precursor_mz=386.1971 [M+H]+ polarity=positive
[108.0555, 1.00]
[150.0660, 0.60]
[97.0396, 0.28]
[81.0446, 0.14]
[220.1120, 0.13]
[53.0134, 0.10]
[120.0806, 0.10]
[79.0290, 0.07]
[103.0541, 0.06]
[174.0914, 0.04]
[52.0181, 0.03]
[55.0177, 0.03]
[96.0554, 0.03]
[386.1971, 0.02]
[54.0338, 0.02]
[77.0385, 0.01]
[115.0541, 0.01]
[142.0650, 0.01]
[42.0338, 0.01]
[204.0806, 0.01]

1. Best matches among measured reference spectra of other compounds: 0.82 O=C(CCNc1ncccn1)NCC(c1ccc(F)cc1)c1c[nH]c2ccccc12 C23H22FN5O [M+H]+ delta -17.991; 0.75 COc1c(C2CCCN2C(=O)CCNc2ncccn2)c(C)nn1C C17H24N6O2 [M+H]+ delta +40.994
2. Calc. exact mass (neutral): 385.1903
3. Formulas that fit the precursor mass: C13H29F2N7S2 (+1.1 ppm), C23H23N5O (-1.1 ppm), C13H29FN5O5P (+2.1 ppm), C13H32N5O4PS (-3.7 ppm); 28 CHNOPSFCl formulas within 5 ppm
4. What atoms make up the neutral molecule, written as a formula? C23H23N5O
5. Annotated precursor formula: C23H24N5O+
6. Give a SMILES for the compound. O=C(CCNc1ncccn1)NCC(c1ccccc1)c1c[nH]c2ccccc12
7. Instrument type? Orbitrap ID-X, MSn scans merged into one pseudo-MS2
8. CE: stepped or merged NCE 20/30/40/60
